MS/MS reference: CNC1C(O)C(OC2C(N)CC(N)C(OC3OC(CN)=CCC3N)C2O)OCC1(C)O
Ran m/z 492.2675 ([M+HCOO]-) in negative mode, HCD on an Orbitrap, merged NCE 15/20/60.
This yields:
[446.262, 100] <C19H36N5O7-> / [44.998, 62] <CHO2-> / [72.045, 16] <C3H6NO-> / [59.013, 13] <C2H3O2-> / [287.172, 9] <C12H23N4O4-> / [84.045, 9] <C4H6NO-> / [102.055, 7] <C4H8NO2-> / [492.268, 7] / [70.029, 5] <C3H4NO-> / [125.071, 4] <C6H9N2O-> / [161.092, 3] <C6H13N2O3-> / [58.005, 2] / [73.029, 2] <C3H5O2-> / [428.251, 2] <C19H34N5O6->
